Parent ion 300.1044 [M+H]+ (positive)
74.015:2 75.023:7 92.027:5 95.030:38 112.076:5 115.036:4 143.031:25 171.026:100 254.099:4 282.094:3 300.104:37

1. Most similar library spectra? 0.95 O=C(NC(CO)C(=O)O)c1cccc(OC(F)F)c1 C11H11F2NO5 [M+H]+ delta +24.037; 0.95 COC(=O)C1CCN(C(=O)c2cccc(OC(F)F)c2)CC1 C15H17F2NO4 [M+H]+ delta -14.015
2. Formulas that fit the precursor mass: C14H15F2NO4 (+0.7 ppm), C17H17NO2S (-2.9 ppm), C15H11F2N5 (-3.8 ppm), C17H14FNO3 (+4.5 ppm), C12H15ClFN5O (+7.4 ppm); 39 CHNOPSFCl formulas within 10 ppm
3. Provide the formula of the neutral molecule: C14H15F2NO4
4. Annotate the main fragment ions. 171.026 C8H5F2O2+, 143.031 C7H5F2O+, 115.036 C6H5F2+, 112.076 C6H10NO+, 75.023 C6H3+
5. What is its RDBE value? 7
6. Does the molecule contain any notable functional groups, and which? carboxylic acid, amide, benzene ring, piperidine
7. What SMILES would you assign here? O=C(O)C1CCN(C(=O)c2cccc(OC(F)F)c2)CC1
8. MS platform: Bruker timsTOF Pro 2
9. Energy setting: 20/40/60 eV combined
10. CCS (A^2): 164.8
